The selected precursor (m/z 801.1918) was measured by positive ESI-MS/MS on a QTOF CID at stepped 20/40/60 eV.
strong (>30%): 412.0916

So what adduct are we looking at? [2M+Na]+. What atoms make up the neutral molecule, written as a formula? C16H18F3N3O3S.
